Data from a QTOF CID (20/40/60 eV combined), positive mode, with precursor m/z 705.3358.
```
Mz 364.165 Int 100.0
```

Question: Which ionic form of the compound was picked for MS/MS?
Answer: [2M+Na]+
Question: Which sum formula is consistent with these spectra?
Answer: C19H23N3O3
